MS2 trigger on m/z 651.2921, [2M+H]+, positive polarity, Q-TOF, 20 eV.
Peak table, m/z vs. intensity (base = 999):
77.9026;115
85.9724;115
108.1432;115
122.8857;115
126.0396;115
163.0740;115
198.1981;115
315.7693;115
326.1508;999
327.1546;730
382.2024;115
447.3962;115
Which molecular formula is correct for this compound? C18H19N3O3. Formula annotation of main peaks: 326.1508 C18H20N3O3+.
